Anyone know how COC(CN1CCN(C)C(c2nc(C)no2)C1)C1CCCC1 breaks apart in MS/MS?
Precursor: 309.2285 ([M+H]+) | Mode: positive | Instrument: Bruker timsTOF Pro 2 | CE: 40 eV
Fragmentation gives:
big peaks, 30-100%: 98.084 [C5H10N2+]	193.171 [C12H21N2+]	124.100 [C7H12N2+]	97.077 [C5H9N2+]	225.197 [C13H25N2O+]
mid-size peaks, 5-30%: 111.093 [C6H11N2+]	210.173 [C12H22N2O+]
small peaks, 0-5%: 83.061 [C4H7N2+]	95.086 [C7H11+]	82.066 [C5H8N+]	150.129 [C10H16N+]	113.108 [C6H13N2+]	154.099 [C7H12N3O+]	113.098 [C7H13O+]
Ion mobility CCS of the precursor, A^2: 173.7
